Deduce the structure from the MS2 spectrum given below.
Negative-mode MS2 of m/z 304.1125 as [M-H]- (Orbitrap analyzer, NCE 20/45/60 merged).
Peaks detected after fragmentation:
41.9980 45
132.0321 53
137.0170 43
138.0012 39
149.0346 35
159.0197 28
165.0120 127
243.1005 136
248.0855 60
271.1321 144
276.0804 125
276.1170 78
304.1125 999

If [M-H]- is correct, the neutral compound is 304.1125 + 1.0073 = 305.1198 Da.
A 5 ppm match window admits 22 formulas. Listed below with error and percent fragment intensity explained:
C15H19N3O2S -0.1 ppm, 100%
C7H21ClFN7OS -1.0 ppm, 76%
C10H20ClN7S +2.7 ppm, 73%
C12H20FN3O3S -3.8 ppm, 90%
C8H16FN9OS +5.0 ppm, 58%
Selected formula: C15H19N3O2S (error -0.1 ppm, RDBE 8).
Reading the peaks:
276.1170 C14H18N3OS-, loss of carbon monoxide (CO)
276.0804 C13H14N3O2S-, loss of ethylene (C2H4)
271.1321 C15H17N3O2-, loss of HS
248.0855 C12H14N3OS-, loss of C3H4O
243.1005 C13H13N3O2-, loss of C2H5S
165.0120 C7H5N2OS-, loss of C8H13NO
132.0321 C7H4N2O-, loss of C8H14NOS
What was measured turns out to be CCC1(CNC(=O)c2cnc3c(c2)NC(=O)CS3)CCC1, i.e. C15H19N3O2S.
